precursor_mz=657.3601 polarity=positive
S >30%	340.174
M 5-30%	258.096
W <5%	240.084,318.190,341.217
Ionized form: [2M+Na]+. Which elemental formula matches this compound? C16H23N5O2. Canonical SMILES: C1(n2c(=O)c(NC(=O)c3ccn(C)n3)c(C)n2C)CCCCC1. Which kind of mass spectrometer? Bruker timsTOF Pro 2. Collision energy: 20/40/60 eV combined. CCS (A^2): 263.1.
